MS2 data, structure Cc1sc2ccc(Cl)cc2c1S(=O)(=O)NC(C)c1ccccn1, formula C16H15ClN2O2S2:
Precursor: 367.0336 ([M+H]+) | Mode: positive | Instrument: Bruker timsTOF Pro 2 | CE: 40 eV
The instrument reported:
strong (>30%): 106.066 [C7H8N+]
medium (5-30%): 78.034 [C5H4N+] 180.988 [C9H6ClS+] 196.982
weak (<5%): 185.039
Collision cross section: 178.9
